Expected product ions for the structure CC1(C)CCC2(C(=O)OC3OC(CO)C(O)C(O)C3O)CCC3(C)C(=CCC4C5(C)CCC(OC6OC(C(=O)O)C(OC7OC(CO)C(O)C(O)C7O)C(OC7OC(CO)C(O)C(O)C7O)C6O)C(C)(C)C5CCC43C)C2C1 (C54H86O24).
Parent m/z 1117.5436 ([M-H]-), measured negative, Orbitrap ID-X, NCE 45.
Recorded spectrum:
> 30 % at m/z 71.013 89.024 101.024 113.024.
